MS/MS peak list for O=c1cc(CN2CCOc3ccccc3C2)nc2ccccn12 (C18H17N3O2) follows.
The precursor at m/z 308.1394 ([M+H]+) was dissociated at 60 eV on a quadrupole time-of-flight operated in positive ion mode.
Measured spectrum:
| m/z | rel. int. | ion |
|---|---|---|
| 131.061 | 100 | C8H7N2+ |
| 159.056 | 36 | C9H7N2O+ |
| 105.046 | 30 |  |
| 78.035 | 19 |  |
| 118.054 | 5 | C7H6N2+ |
| 158.072 | 4 | C9H8N3+ |
| 145.077 | 3 |  |
| 119.062 | 3 | C7H7N2+ |
Collision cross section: 171.2
